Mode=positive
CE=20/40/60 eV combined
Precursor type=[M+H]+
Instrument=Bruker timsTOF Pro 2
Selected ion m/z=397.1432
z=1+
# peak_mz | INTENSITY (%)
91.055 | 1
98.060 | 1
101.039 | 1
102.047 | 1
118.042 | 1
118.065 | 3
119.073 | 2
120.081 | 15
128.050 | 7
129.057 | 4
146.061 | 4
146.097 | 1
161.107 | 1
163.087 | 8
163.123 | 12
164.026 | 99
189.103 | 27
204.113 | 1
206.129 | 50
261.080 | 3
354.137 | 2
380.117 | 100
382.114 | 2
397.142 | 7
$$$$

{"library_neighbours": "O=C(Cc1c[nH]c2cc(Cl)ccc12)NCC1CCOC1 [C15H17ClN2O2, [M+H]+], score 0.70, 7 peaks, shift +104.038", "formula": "C21H21ClN4O2", "name": "4-{4-[2-(5-chloro-1H-indol-3-yl)acetyl]piperazin-1-yl}benzamide", "smiles": "C(N)(=O)c1ccc(N2CCN(C(=O)Cc3c[nH]c4ccc(Cl)cc34)CC2)cc1"}
